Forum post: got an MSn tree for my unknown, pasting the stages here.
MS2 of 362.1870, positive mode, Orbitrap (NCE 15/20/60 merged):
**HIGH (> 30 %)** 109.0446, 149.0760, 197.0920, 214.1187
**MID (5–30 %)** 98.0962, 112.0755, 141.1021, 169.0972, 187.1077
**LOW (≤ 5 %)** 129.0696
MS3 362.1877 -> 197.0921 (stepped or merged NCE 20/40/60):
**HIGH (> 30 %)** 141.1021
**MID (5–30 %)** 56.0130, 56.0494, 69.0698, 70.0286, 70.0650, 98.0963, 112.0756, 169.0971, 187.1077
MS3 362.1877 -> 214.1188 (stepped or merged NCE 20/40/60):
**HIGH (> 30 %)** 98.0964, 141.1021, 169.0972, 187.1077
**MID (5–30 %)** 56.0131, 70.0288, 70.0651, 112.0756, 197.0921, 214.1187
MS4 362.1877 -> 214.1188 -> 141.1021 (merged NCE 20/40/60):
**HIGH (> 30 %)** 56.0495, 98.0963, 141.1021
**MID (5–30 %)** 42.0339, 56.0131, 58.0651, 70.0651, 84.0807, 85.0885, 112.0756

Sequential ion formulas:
C19H25FN3O3+ -(C10H12FN)-> C9H13N2O3+
C19H25FN3O3+ -(C10H9F)-> C9H16N3O3+ -(C2H3NO2)-> C7H13N2O+
ADDUCT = [M+H]+
FORMULA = C19H24FN3O3
SMILES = CCC1(CC)NC(=O)N(CC(=O)NC2CCCc3ccc(F)cc32)C1=O
